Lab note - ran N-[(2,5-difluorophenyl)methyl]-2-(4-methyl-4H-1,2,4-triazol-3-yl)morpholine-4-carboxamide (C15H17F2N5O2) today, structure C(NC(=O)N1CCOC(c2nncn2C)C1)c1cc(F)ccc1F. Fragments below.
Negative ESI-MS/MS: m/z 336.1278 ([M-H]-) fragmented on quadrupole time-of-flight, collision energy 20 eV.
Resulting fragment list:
+++, above 30% of base peak at m/z 84.0455 [C4H6NO-] 167.0936 [C7H11N4O-].
++, 5-30% at m/z 167.0903 167.0966.
CCS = 177.8
